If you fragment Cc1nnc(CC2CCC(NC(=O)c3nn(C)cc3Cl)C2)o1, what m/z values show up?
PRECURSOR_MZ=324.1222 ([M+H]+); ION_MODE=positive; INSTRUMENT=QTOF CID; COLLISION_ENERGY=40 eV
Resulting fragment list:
strong (>30%): 143.0017 [C5H4ClN2O+]
medium (5-30%): 165.1033 99.0561 [C4H7N2O+]
weak (<5%): 142.0175 [C5H5ClN3+]
